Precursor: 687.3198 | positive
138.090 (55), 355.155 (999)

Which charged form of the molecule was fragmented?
[2M+Na]+
Neutral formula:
C17H21FN4O2
Instrument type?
Bruker timsTOF Pro 2
CE:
40 eV
CCS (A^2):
272.2
